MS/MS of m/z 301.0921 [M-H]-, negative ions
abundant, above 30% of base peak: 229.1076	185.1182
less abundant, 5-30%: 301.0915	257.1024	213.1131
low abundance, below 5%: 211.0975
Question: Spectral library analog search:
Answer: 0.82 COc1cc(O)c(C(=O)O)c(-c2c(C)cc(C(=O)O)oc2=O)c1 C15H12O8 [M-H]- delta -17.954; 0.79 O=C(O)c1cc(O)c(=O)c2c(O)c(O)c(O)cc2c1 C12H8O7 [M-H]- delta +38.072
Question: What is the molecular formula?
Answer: C13H18O8
Question: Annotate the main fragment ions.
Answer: 257.1024 C12H17O6-, 229.1076 C11H17O5-, 213.1131 C11H17O4-, 185.1182 C10H17O3-
Question: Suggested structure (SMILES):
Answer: C=C(C(=O)O)C(CCCCCCOC(=O)C(=O)O)C(=O)O
Question: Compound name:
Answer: 2-methylidene-3-(6-oxalooxyhexyl)butanedioic acid
Question: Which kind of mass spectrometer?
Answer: Orbitrap ID-X
Question: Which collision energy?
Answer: NCE 15
